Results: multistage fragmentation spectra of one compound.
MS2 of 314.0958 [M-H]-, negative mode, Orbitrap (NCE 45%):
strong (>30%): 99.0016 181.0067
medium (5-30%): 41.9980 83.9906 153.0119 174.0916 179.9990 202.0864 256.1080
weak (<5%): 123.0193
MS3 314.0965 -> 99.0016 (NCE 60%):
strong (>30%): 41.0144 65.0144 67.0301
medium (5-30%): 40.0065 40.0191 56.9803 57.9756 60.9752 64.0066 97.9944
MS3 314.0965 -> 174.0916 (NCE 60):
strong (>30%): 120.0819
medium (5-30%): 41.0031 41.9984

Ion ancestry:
C16H16N3O2S- -(C13H13NO2)-> C3H3N2S-
C16H16N3O2S- -(C5H4N2OS)-> C11H12NO-
Q: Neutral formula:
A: C16H17N3O2S
Q: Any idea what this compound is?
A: 1-(3,5-dimethylphenyl)-5-oxo-N-(1,3-thiazol-2-yl)pyrrolidine-3-carboxamide
Q: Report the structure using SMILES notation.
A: Cc1cc(C)cc(N2CC(C(=O)Nc3nccs3)CC2=O)c1
